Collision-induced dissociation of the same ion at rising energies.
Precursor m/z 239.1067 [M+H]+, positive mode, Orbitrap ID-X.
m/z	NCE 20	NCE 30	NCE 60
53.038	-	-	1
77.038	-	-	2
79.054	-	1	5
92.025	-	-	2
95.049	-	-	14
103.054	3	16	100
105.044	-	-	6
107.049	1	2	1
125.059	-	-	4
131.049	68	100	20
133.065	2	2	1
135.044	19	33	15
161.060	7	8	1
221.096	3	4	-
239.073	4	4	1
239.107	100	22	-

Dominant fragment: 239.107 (C16H15O2+) at low energy, 103.054 (C8H7+) at high energy.
1. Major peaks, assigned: 135.044 C8H7O2+; 131.049 C9H7O+; 103.054 C8H7+; 95.049 C6H7O+
2. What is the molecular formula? C16H14O2
3. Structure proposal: COc1ccc(C(=O)C=Cc2ccccc2)cc1
4. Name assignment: 4'-Methoxychalcone
